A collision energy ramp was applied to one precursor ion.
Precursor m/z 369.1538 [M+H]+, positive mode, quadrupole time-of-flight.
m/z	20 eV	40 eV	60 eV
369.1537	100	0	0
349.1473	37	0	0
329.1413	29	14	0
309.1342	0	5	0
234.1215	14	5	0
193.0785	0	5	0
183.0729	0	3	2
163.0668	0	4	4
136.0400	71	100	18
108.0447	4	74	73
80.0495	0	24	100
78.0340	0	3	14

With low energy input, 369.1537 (C17H20F3N4O2+) is the prominent product ion; with high energy input, 80.0495 (C5H6N+) is.
Q: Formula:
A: C17H19F3N4O2
Q: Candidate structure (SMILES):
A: CN(CC1CCc2nc(C(F)(F)F)cn2C1)C(=O)Cn1ccccc1=O
